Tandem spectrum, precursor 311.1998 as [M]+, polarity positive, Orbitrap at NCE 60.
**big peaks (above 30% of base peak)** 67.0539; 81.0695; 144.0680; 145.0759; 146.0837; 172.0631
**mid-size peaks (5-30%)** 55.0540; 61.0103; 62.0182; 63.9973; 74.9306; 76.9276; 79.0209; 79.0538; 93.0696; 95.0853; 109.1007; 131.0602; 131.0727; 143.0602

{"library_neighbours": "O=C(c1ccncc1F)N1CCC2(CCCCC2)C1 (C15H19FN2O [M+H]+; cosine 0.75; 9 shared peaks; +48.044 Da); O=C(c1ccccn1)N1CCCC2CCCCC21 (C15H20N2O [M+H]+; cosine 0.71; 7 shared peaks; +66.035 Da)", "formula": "C19H25N3O", "fragments": "172.0631 C10H8N2O+, 144.0680 C9H8N2+, 81.0695 C6H9+", "smiles": "c12ccc(NC(=O)N3CC4CCCCCCC43)cc1n(C)cc2"}
